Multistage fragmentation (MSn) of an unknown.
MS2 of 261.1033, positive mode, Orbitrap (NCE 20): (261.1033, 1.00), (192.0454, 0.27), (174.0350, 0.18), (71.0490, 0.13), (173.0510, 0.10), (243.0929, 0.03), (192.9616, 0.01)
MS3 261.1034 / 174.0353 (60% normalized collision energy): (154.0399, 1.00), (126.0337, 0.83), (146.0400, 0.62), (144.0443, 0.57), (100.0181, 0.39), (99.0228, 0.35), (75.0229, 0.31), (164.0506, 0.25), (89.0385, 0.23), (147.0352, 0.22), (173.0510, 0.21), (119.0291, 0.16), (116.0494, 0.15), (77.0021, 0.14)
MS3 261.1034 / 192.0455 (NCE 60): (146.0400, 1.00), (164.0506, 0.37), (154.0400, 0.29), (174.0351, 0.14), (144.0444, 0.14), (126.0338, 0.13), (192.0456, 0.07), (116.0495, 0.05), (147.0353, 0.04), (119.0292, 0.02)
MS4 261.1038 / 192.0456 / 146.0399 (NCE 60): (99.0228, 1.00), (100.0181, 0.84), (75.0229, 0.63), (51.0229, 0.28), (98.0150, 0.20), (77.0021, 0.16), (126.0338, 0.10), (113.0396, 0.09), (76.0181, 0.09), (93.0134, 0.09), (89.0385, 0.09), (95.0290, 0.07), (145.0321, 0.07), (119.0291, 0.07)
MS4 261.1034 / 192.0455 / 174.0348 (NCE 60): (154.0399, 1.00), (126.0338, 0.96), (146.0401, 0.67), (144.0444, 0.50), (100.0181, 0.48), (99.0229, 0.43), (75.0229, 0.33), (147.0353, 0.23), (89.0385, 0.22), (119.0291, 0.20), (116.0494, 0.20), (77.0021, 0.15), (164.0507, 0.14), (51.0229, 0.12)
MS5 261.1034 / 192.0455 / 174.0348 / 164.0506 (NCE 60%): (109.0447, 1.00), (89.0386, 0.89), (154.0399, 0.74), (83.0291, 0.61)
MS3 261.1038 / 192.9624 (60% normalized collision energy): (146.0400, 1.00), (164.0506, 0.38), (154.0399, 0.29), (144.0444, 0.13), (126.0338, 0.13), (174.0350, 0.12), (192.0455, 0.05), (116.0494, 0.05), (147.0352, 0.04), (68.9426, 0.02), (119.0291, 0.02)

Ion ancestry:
C14H14FN2O2+, minus C4H9NO gives C10H5FNO+
1. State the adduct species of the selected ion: [M+H]+
2. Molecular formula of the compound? C14H13FN2O2
3. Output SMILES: O1CCC(NC(=O)c2cc(F)cc3cccnc23)C1
4. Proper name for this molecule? 6-fluoro-N-(oxolan-3-yl)quinoline-8-carboxamide
